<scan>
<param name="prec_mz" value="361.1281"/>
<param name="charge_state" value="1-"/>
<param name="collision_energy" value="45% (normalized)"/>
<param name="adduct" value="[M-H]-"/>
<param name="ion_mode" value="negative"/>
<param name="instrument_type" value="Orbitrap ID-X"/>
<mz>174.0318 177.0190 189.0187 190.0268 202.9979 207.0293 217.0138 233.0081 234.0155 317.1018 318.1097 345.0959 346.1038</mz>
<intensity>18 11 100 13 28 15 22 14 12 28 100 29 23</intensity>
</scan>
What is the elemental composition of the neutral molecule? C19H22O7
Molecular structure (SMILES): CCCCCCOC(=O)c1cc(=O)c(O)c2c(O)c(O)c(OC)cc2c1
Name: CU-CPT22
